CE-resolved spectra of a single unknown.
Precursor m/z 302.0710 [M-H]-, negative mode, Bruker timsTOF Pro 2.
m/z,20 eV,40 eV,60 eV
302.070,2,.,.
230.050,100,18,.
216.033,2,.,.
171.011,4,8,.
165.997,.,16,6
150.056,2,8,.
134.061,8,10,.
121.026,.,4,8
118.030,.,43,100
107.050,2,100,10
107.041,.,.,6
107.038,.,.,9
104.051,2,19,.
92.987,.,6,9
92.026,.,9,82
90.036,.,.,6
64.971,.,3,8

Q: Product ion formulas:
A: 230.050 C9H12NO4S-, 165.997 C7H4NO2S-, 107.050 C7H7O-, 92.026 C6H4O-
Q: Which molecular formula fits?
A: C12H17NO6S
Q: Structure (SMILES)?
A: COc1cccc(OC)c1S(=O)(=O)N(C)CCC(=O)O
